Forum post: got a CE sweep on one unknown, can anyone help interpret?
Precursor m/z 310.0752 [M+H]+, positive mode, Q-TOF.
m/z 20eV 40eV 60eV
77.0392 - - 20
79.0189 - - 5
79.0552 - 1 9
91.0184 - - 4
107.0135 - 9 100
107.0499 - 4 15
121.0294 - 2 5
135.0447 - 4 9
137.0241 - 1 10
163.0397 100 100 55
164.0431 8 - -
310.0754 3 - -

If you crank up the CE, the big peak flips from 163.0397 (C9H7O3+) to 107.0135 (C6H3O2+).
1. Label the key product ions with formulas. 163.0397 C9H7O3+; 137.0241 C7H5O3+; 107.0499 C7H7O+; 107.0135 C6H3O2+; 77.0392 C6H5+
2. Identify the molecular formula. C14H15NO5S
3. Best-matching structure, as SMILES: C(=O)(NC1(C(=O)O)CCSC1)c1cccc2c1OCCO2
4. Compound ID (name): 3-(2,3-dihydro-1,4-benzodioxine-5-amido)thiolane-3-carboxylic acid
